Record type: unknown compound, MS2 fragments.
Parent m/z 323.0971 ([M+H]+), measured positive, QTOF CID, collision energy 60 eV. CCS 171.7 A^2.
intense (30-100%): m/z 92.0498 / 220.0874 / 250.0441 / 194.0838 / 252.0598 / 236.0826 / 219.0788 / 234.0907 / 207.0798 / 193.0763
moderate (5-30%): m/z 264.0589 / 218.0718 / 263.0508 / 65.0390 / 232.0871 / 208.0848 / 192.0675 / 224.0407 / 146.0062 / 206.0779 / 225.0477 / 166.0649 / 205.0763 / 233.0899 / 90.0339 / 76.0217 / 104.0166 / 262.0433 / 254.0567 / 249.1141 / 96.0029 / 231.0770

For [M+H]+ the neutral molecule weighs 323.0971 - 1.0073 = 322.0898.
Elemental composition C17H14N4OS (+3.1 ppm, RDBE 13), picked from 73 formulas within 10 ppm.
Peak-by-peak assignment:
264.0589 C15H10N3S+, loss of C2H5NO
262.0433 C15H8N3S+, loss of C2H7NO
252.0598 C14H10N3S+, loss of C3H5NO
250.0441 C14H8N3S+, loss of C3H7NO
220.0874 C14H10N3+, loss of C3H5NOS
218.0718 C14H8N3+, loss of C3H7NOS
104.0166 C3H6NOS+, loss of C14H9N3
76.0217 C2H6NS+, loss of C15H9N3O
Pretty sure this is CNC(=O)CSc1nc2ccccc2c2nc3ccccc3n12 - formula checks out as C17H14N4OS.
